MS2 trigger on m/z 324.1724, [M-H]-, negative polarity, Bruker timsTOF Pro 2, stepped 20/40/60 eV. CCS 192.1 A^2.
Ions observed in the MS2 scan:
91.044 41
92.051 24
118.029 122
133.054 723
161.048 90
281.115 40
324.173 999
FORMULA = C19H23N3O2
SMILES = CC(=O)Nc1ccc(C(=O)NC(c2ncccc2C)C(C)C)cc1
